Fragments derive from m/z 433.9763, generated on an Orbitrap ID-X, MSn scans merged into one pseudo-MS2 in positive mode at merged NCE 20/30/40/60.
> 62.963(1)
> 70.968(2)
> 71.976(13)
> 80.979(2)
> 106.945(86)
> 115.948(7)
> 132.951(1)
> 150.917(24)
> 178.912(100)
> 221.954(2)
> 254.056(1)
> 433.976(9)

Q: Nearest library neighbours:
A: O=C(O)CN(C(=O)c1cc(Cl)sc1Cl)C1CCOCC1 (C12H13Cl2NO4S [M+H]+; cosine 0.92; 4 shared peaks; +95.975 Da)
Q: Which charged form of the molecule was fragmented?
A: [M+H]+
Q: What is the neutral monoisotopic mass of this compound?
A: 432.9689
Q: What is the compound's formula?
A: C16H11Cl2F2N3OS2
Q: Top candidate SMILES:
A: O=C(c1cc(Cl)sc1Cl)N1CCN(c2nc3c(F)cc(F)cc3s2)CC1
